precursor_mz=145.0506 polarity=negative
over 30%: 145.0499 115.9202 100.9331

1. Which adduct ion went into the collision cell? [M-H]-
2. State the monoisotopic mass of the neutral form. 146.0579
3. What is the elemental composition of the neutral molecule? C6H10O4
4. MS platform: Orbitrap ID-X
5. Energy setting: NCE 30%
